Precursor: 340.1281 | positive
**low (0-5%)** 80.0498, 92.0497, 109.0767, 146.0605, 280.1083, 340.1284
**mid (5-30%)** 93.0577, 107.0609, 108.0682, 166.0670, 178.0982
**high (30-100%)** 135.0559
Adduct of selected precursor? [M+H]+
Monoisotopic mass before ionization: 339.1195
Assigned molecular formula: C16H16F3N3O2
Annotate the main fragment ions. 108.0682 C6H8N2+, 107.0609 C6H7N2+, 93.0577 C6H7N+, 80.0498 C5H6N+
Structure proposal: O=C(NCCOc1ccccc1C(F)(F)F)NCc1ccncc1
Instrument: Bruker timsTOF Pro 2
Energy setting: 40 eV
Collision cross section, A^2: 175.6
